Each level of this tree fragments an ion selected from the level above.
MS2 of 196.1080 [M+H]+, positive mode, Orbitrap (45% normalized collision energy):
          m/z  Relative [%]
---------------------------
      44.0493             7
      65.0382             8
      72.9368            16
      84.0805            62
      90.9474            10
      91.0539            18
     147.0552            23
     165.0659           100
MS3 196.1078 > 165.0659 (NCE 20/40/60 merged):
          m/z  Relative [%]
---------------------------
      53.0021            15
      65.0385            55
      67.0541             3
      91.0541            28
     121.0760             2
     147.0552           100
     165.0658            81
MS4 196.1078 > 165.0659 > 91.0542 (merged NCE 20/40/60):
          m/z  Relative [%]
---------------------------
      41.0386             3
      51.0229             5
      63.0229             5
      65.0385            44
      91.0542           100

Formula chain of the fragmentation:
C9H14N3O2+ -(CH5N)-> C8H9N2O2+
- Molecular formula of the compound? C9H13N3O2
- Annotation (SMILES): c1(C(=O)O)cc(C2CCCN2C)[nH]n1
